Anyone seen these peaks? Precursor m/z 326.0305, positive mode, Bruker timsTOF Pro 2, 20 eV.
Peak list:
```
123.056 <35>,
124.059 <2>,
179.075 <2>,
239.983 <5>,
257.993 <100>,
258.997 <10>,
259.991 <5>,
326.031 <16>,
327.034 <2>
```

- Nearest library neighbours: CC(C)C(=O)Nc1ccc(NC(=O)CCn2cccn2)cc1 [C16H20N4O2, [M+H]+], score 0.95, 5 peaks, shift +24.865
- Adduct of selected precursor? [M+H]+
- Anyone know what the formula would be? C13H13BrFN3O
- Which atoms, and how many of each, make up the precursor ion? C13H14BrFN3O+
- For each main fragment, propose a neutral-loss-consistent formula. 257.993 C10H10BrFNO+; 239.983 C10H8BrFN+; 123.056 C6H7N2O+
- Functional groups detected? amide, benzene ring, pyrazole, aryl fluoride, aryl bromide
- Predicted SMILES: Cc1cc(F)c(Br)cc1NC(=O)CCn1cccn1
